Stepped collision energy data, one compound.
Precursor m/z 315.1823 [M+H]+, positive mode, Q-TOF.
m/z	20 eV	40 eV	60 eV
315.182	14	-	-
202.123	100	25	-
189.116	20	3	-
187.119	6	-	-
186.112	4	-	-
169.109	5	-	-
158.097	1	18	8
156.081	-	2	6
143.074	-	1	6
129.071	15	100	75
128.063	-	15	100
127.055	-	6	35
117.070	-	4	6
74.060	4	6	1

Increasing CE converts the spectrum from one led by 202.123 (C13H16NO+) to one led by 128.063 (C10H8+).
Annotated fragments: 202.123 C13H16NO+; 158.097 C11H12N+; 129.071 C10H9+; 128.063 C10H8+; 127.055 C10H7+. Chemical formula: C17H22N4O2. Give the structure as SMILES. CN(C)c1noc(CN2CCOC3(CCc4ccccc43)C2)n1.
